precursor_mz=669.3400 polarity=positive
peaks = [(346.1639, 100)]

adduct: [2M+Na]+
formula: C18H21N5O
instrument: Bruker timsTOF Pro 2
collision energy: 20/40/60 eV combined
ccs: 242.5
